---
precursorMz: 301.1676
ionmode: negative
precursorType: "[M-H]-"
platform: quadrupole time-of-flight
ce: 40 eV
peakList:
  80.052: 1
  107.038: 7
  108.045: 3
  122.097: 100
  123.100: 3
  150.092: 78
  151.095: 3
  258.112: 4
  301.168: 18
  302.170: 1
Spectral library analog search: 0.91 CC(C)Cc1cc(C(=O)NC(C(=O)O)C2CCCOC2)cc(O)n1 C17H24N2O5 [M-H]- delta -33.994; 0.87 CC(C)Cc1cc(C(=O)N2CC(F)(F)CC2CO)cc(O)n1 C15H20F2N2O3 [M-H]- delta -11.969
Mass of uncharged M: 302.1743
Possible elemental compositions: C16H22N4O2 (+2.0 ppm), C14H27N2O3P (-3.5 ppm), C9H19FN10O (+7.1 ppm); 15 CHNOPSFCl formulas within 10 ppm
Composition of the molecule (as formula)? C16H22N4O2
Note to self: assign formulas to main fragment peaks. 258.112 C13H14N4O2-, 150.092 C9H12NO-, 122.097 C8H12N-
Groups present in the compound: amide, pyridine, pyrazole
Elucidated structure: Cc1nn(C)c(NC(=O)c2cc(O)nc(CC(C)C)c2)c1C
Known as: 2-hydroxy-6-(2-methylpropyl)-N-(1,3,4-trimethyl-1H-pyrazol-5-yl)pyridine-4-carboxamide
